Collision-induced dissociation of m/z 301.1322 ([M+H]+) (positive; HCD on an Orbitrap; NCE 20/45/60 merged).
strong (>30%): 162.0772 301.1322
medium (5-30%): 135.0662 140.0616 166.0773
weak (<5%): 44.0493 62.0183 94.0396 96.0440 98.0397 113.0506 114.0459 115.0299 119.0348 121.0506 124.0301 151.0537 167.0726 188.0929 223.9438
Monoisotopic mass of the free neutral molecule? 300.1247
Any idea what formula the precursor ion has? C13H14FN8+
Seeing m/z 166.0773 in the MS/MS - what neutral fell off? C5H5N5
Formula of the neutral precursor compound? C13H13FN8
Putative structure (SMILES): Fc1cnc(N2CCN(c3ncnc4nc[nH]c34)CC2)nc1
